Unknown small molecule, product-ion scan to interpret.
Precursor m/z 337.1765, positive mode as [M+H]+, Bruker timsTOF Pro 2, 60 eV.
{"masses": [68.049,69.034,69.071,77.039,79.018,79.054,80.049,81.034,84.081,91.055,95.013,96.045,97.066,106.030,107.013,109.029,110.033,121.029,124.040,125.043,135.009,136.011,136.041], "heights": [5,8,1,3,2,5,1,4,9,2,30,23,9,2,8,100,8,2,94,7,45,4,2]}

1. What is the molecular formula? C17H24N2O5
2. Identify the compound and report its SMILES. CC1(C)CN(C(=O)c2ccoc2CC(N)=O)CC2(CCCOC2)O1
